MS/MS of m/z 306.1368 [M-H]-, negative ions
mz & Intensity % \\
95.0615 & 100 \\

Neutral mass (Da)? 307.1433. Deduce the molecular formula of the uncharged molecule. C17H17N5O. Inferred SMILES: c1(C)cc(C)nn1-c1ccc(C(=O)Nc2ccc(C)nc2)cn1. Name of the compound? 6-(3,5-dimethyl-1H-pyrazol-1-yl)-N-(6-methylpyridin-3-yl)pyridine-3-carboxamide. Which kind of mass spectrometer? Bruker timsTOF Pro 2. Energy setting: 60 eV. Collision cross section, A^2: 182.3.
